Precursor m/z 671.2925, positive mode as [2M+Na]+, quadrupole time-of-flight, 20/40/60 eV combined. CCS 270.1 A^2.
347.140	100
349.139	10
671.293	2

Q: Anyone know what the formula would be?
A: C16H24N2O3S
Q: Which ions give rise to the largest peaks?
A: 347.140 C16H24N2NaO3S+
